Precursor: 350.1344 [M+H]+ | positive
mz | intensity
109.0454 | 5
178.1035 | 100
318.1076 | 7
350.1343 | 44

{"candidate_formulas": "C11H19F4N3O5 (+3.0 ppm), C17H20FN3O2S (+3.1 ppm), C15H22F2NO4P (+4.8 ppm), C11H25FNO8P (-8.8 ppm), C11H25ClFN3O4S (+9.4 ppm); 75 CHNOPSFCl formulas within 10 ppm", "formula": "C17H20FN3O2S", "neutral_losses": "CH4O (methanol) to 318.1076", "smiles": "COCc1csc(NC(=O)C2CCCN2Cc2ccc(F)cc2)n1", "instrument": "Bruker timsTOF Pro 2", "collision_energy": "20 eV", "ccs": "183.2"}
